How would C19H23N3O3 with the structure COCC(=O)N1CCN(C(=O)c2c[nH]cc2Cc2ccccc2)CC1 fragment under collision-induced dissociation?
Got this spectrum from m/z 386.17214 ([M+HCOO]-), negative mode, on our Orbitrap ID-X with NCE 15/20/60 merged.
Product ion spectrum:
mz,intensity,formula
41.99808,4,CNO-
44.99770,10,
88.03988,28,C3H6NO2-
156.08122,12,C11H10N-
157.09761,14,C7H13N2O2-
340.16670,100,C19H22N3O3-
